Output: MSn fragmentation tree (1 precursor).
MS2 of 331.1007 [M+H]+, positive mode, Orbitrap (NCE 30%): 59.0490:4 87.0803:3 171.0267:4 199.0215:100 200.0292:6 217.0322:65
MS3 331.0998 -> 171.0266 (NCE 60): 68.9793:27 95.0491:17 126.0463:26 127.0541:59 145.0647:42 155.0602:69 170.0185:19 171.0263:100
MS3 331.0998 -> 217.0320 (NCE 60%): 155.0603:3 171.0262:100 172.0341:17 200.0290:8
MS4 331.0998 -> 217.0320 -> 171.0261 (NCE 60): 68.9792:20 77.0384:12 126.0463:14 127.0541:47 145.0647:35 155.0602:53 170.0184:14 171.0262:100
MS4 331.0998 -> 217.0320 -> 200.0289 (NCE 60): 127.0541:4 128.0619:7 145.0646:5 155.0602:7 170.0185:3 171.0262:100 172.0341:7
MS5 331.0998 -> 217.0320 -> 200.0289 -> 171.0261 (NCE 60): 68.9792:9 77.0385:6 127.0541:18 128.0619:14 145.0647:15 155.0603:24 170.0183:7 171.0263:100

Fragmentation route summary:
C18H19O4S+ -(C7H12O4)-> C11H7S+
C18H19O4S+ -(C6H10O2)-> C12H9O2S+ -(CH2O2)-> C11H7S+
C18H19O4S+ -(C6H10O2)-> C12H9O2S+ -(HO)-> C12H8OS+ -(CHO)-> C11H7S+
- What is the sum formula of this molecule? C18H18O4S
- 2D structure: CCOC(=O)C(C)(C)Oc1cccc2c3ccccc3[s+]([O-])c12
- Molecule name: ethyl 2-methyl-2-[(5-oxidodibenzo[b,d]thien-4-yl)oxy]propanoate
